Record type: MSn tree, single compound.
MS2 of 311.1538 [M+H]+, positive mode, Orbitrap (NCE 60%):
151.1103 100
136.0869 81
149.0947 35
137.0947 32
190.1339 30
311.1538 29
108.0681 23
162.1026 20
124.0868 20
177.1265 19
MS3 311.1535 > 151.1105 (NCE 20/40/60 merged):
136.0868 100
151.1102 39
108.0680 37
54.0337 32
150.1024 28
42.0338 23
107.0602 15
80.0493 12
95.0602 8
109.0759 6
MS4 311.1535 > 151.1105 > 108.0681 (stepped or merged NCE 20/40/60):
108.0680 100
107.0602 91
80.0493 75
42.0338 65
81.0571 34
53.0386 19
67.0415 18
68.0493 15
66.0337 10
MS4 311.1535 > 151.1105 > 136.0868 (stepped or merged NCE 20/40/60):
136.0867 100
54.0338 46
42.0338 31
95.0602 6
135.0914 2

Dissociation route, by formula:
C14H23N4O2S+ -(C6H10NO2S)-> C8H13N3+ -(C2H5N)-> C6H8N2+
C14H23N4O2S+ -(C6H10NO2S)-> C8H13N3+ -(CH3)-> C7H10N3+
1. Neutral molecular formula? C14H22N4O2S
2. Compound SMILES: c1(N2CCCC(NS(=O)(=O)C3CC3)C2)cc(C)nc(C)n1
